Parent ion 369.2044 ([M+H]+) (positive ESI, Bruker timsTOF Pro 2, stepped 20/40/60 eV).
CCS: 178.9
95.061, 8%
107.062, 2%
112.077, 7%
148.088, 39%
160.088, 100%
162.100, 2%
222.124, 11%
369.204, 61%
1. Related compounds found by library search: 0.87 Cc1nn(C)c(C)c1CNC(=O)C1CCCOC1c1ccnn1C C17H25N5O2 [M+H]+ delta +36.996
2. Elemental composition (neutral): C19H24N6O2
3. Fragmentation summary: 222.124 C11H16N3O2+, 160.088 C9H10N3+, 148.088 C8H10N3+, 112.077 C6H10NO+, 95.061 C5H7N2+
4. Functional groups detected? tertiary amine, morpholine, imidazole, pyrimidine
5. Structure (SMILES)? Cc1cc(C)n2c(CN3CCOC(C)C3c3nc(C4CC4)no3)cnc2n1
